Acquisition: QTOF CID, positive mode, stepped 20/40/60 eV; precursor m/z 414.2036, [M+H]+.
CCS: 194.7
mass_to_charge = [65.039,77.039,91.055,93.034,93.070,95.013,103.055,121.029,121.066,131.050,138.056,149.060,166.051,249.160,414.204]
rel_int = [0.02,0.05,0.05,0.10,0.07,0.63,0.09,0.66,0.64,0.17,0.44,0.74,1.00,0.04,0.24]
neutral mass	413.1951
fragments	166.051 C8H8NO3+; 149.060 C9H9O2+; 138.056 C7H8NO2+; 131.050 C9H7O+; 121.066 C8H9O+; 121.029 C7H5O2+; 95.013 C5H3O2+; 93.034 C6H5O+
formula	C22H27N3O5
rdbe	11
groups	amide; benzene ring; piperidine; furan
smiles	CCOc1ccccc1C(=O)N1CCC(NC(=O)CN(C)C(=O)c2ccco2)CC1
